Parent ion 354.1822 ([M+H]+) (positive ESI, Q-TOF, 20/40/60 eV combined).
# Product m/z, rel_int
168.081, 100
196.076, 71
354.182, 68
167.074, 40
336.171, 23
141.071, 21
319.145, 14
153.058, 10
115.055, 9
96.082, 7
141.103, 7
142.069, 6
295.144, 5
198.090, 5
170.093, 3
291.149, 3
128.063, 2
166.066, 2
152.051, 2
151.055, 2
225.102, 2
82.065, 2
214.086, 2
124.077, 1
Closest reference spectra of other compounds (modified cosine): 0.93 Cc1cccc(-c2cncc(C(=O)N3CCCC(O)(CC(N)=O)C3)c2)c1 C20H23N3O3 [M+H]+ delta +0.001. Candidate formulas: C20H23N3O3 (+2.8 ppm), C15H21F2N7O (-7.5 ppm), C13H28N3O6P (+9.5 ppm); 45 CHNOPSFCl formulas within 10 ppm. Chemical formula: C20H23N3O3. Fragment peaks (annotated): 336.171 C20H22N3O2+; 319.145 C20H19N2O2+; 196.076 C13H10NO+; 168.081 C12H10N+; 167.074 C12H9N+; 153.058 C11H7N+; 141.103 C7H13N2O+; 96.082 C6H10N+. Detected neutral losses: H2O (water) to 336.171. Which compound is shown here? 2-{3-hydroxy-1-[5-(4-methylphenyl)pyridine-3-carbonyl]piperidin-3-yl}acetamide. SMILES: Cc1ccc(-c2cncc(C(=O)N3CCCC(O)(CC(N)=O)C3)c2)cc1.
